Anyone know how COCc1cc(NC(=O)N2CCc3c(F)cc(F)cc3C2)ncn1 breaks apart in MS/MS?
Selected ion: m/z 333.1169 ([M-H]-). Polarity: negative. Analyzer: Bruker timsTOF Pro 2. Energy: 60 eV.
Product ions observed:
- big peaks (over 30%): 107.049; 108.056 [C5H6N3-]; 138.067 [C6H8N3O-]
- mid-size peaks (5 to 30%): 113.020 [C6H3F2-]; 141.051 [C8H7F2-]; 166.045
- small peaks (up to 5%): 120.023; 146.039; 146.041 [C9H5FN-]
